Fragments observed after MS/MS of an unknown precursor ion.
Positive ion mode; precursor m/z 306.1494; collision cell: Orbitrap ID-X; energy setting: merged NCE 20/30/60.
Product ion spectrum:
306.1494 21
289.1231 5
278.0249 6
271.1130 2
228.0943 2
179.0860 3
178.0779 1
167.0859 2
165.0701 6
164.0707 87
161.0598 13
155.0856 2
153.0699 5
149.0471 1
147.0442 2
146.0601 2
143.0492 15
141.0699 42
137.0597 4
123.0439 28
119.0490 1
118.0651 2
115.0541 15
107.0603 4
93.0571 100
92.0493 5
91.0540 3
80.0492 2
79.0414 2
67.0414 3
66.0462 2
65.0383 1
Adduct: [M+H]+
Formula: C20H19NO2
Groups: phenol; secondary amine; benzene ring
Smiles: C1(Cc2cccc3ccccc23)NCCc2cc(O)c(O)cc21
